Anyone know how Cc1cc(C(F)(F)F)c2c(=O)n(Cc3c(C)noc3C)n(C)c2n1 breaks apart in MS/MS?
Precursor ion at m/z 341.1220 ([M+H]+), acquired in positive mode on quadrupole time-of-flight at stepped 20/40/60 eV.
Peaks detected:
large: 232.070. medium: 82.066	110.061	161.045	212.064	217.046. small: 68.050	117.045	145.040	160.045	169.045	172.051	175.061	192.057	341.123.
